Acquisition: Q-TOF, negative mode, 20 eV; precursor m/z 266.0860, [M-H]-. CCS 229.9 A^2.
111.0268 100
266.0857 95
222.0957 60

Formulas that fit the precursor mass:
C13H17NO3S (+1.4 ppm), C7H18N5O2PS (+5.2 ppm), C5H13F4N5O3 (-8.1 ppm); 17 CHNOPSFCl formulas within 10 ppm
What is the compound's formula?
C13H17NO3S
Determine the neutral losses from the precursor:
CO2 (carbon dioxide) to 222.0957
Molecular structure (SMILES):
O=C(O)C1(C)CCN(C(=O)c2sccc2CC)C1
